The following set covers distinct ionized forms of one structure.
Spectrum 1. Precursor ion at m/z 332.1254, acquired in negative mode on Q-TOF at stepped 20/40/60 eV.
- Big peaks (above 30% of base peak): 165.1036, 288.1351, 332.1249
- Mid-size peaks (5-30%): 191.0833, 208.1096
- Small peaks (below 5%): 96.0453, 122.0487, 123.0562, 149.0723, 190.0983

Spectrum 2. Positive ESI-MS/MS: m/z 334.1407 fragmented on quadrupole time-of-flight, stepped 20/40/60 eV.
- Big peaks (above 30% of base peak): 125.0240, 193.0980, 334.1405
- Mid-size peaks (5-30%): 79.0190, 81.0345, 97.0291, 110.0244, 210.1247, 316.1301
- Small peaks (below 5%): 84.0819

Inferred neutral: 333.1327 from 332.1254 as [M-H]-; 333.1334 from 334.1407 as [M+H]+
{"formula": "C16H19N3O5", "fragments": "from the [M+H]+ precursor, 210.1247 C10H16N3O2+; 193.0980 C10H13N2O2+; 125.0240 C6H5O3+; 81.0345 C5H5O+; 79.0190 C5H3O+", "name": "5-{[(2-tert-butyl-4-methyl-6-oxo-1,6-dihydropyrimidin-5-yl)formamido]methyl}furan-2-carboxylic acid", "smiles": "[nH]1c(C(C)(C)C)nc(C)c(C(=O)NCc2ccc(C(=O)O)o2)c1=O"}
